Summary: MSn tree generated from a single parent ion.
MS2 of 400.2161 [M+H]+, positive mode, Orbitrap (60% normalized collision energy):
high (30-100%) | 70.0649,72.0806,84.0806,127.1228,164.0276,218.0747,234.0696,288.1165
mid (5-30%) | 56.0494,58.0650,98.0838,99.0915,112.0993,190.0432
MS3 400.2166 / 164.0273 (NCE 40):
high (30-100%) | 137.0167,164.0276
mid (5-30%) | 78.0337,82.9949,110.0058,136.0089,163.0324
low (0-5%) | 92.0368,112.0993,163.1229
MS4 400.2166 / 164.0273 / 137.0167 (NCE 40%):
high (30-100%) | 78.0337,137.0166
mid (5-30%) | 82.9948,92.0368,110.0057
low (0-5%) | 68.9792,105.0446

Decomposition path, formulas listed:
C21H30N5OS+, minus C14H24N2O gives C7H6N3S+, minus CHN gives C6H5N2S+
- Candidate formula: C21H29N5OS
- Structure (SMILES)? c1(N2CCC(OCC#CCN3CCN(CC)CC3)CC2)nc2cnccc2s1
